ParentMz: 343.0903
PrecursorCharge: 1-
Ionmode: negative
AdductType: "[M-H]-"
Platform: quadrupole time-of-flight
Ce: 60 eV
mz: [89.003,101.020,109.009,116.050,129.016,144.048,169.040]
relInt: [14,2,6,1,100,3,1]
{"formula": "C18H14F2N2O3", "smiles": "O=C(NCCOc1ccc(F)c(F)c1)c1cc2ccccc2c(=O)[nH]1"}
